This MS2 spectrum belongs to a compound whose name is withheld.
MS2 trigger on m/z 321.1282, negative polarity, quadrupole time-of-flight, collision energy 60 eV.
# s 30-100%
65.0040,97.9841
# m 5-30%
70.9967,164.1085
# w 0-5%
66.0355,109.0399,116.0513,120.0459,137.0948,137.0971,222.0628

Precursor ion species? [M-H]-
So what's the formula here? C16H22N2O3S
Proper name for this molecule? 5-(methylsulfanyl)-N-{1-[(prop-2-en-1-yl)carbamoyl]cyclohexyl}furan-2-carboxamide
Canonical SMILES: C=CCNC(=O)C1(NC(=O)c2ccc(SC)o2)CCCCC1
